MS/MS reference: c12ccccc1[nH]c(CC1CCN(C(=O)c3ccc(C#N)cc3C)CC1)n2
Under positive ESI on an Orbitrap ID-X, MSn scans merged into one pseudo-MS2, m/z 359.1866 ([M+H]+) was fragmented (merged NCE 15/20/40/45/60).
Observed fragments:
M/Z	I
359.186	0.27
199.123	0.08
144.044	0.93
134.060	0.06
133.076	0.02
132.044	0.05
116.049	0.75
90.034	0.07
89.039	1.00
65.039	0.03
63.023	0.22
62.015	0.04
